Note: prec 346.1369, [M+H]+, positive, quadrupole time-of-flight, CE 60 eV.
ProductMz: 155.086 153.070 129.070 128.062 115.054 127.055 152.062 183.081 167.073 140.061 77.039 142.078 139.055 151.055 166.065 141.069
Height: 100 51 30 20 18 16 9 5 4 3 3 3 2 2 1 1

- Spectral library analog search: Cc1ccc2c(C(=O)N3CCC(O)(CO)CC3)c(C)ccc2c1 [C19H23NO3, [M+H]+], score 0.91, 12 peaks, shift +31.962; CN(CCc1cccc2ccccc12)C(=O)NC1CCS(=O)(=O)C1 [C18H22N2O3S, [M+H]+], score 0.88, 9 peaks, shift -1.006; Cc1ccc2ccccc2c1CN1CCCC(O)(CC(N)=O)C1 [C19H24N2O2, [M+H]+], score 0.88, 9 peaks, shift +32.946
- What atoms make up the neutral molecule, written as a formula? C18H17F2N3O2
- Which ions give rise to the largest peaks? 155.086 C12H11+; 153.070 C12H9+; 128.062 C5H7FN3+
- 2D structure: C(F)(F)c1nc(C(C)NC(=O)c2c(C)ccc3cc(C)ccc23)no1
- Which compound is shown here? N-{1-[5-(difluoromethyl)-1,2,4-oxadiazol-3-yl]ethyl}-2,6-dimethylnaphthalene-1-carboxamide
